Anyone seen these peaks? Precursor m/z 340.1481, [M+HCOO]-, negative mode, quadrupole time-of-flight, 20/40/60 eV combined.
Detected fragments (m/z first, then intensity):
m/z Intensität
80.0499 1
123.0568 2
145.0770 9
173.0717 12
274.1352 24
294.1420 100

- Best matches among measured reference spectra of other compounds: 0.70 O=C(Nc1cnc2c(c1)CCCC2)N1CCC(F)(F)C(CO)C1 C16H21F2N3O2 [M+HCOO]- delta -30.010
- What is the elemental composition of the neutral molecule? C15H19F2N3O
- Assign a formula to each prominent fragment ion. 294.1420 C15H18F2N3O-, 274.1352 C15H17FN3O-, 173.0717 C10H9N2O-, 145.0770 C9H9N2-
- Which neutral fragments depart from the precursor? CH2O2 (formic acid from the adduct) to 294.1420
- Resolved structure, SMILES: C1c2ccccc2C(N)C1NC(=O)N1CCC(F)(F)CC1
